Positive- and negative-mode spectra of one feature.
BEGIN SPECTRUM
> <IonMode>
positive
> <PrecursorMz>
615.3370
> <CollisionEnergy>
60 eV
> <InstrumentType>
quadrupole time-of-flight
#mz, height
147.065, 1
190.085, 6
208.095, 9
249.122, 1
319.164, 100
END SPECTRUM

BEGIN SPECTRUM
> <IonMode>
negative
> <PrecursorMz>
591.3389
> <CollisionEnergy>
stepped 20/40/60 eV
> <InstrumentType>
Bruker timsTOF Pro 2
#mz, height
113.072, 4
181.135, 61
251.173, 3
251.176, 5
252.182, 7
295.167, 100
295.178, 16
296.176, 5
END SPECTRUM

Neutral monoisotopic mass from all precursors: 296.1739 from 615.3370 as [2M+Na]+; 296.1731 from 591.3389 as [2M-H]-.
formula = C15H24N2O4
fragments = from the [2M-H]- precursor, 295.167 C15H23N2O4-, 251.176 C14H23N2O2-, 181.135 C10H17N2O-, 113.072 C5H9N2O-
smiles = C1CC(C(=O)O)CN(C(=O)C2CCCN2C(=O)CCC)C1
